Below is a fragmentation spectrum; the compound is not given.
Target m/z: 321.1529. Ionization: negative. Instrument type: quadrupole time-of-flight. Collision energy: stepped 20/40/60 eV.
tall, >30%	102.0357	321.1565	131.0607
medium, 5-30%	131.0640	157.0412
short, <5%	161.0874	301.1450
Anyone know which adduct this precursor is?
[M-H]-
What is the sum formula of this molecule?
C16H20F2N4O
Q: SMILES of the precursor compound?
N#Cc1cccc(CNC(=O)NC2CCN(CC(F)F)CC2)c1
